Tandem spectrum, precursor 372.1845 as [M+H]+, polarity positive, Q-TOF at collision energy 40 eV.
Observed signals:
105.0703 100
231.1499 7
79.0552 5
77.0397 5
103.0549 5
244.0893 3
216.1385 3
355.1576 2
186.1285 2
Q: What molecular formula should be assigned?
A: C21H26ClN3O
Q: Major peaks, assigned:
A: 231.1499 C14H19N2O+; 105.0703 C8H9+; 103.0549 C8H7+; 79.0552 C6H7+; 77.0397 C6H5+
Q: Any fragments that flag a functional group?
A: 77.0397 = phenyl
Q: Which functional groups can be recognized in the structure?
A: amide; secondary amine; tertiary amine; benzene ring; piperidine; aryl chloride
Q: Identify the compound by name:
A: 1-{[3-({[(2-chlorophenyl)methyl]amino}methyl)phenyl]methyl}piperidine-3-carboxamide
Q: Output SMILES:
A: NC(=O)C1CCCN(Cc2cccc(CNCc3ccccc3Cl)c2)C1
